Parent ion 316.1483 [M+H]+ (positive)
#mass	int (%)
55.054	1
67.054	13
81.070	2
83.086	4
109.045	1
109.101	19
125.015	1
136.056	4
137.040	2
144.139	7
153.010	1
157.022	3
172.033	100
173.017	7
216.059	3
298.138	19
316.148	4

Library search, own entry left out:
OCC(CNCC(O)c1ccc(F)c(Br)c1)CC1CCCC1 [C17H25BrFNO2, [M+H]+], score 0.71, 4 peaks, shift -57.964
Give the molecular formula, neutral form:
C16H23ClFNO2
Neutral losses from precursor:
H2O (water) to 298.138
Candidate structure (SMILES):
OCC(NCC(O)c1ccc(F)cc1Cl)C1CCCCC1
Instrument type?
Orbitrap ID-X
Which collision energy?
NCE 30
